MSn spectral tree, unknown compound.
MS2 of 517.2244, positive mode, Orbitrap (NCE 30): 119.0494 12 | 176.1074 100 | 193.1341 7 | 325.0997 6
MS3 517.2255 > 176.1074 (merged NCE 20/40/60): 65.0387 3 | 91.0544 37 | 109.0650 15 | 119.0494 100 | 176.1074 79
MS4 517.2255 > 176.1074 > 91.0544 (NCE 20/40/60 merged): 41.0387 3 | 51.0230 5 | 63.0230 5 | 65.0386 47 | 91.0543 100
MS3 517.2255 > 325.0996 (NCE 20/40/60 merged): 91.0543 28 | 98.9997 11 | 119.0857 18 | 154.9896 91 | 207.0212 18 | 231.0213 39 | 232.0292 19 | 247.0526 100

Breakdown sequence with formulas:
C31H34ClN2O3+ -(C20H20ClNO2)-> C11H14NO+ -(C4H7NO)-> C7H7+
C31H34ClN2O3+ -(C11H16N2O)-> C20H18ClO2+
ADDUCT: [M+H]+
FORMULA: C31H33ClN2O3
SMILES: Cc1ccc(C(=O)N(CCCN)C(c2oc3cc(Cl)ccc3c(=O)c2Cc2ccccc2)C(C)C)cc1
